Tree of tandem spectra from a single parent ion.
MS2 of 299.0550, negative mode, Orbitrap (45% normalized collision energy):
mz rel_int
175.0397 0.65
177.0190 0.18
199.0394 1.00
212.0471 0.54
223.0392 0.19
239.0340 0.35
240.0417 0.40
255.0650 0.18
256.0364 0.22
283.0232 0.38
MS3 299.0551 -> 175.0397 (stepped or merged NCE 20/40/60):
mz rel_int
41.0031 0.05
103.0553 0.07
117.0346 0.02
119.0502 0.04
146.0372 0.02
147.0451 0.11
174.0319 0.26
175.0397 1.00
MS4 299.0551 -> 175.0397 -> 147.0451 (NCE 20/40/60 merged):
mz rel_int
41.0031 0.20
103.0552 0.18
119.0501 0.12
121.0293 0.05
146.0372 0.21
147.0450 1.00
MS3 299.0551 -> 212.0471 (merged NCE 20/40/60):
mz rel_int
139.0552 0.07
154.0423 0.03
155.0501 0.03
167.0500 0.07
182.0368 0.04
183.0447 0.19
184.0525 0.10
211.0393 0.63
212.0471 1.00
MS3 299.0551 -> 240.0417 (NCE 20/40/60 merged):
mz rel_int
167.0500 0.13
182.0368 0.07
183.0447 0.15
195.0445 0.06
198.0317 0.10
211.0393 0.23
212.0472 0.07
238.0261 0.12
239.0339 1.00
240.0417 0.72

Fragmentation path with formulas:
C16H11O6- -(C6H4O3)-> C10H7O3- -(CO)-> C9H7O2-
C16H11O6- -(C2H3O2)-> C14H8O4-
adduct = [M-H]-
formula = C16H12O6
np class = Shikimates and Phenylpropanoids > Isoflavonoids > Isoflavones
smiles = COc1cc(O)cc2occ(-c3ccc(O)cc3O)c(=O)c12
name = Barpisoflavone A
